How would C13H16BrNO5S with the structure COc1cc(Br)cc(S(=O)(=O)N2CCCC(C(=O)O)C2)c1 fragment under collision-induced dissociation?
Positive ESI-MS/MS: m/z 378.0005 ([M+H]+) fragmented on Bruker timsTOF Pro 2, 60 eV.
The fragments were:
ABUNDANT: 78.047; 154.949; 169.936; 184.960
LESS ABUNDANT: 77.039; 141.942; 156.965; 182.956
LOW ABUNDANCE: 75.024; 76.031; 82.066; 106.043; 212.966
Collision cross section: 172.9
